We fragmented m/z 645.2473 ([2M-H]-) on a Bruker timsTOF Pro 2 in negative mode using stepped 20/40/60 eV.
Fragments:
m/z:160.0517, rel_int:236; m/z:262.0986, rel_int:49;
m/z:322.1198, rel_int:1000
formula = C18H17N3O3
groups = carboxylic acid; amide; benzene ring; pyrazole
smiles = Cc1ccccc1C(CC(=O)O)NC(=O)c1ccc2[nH]ncc2c1
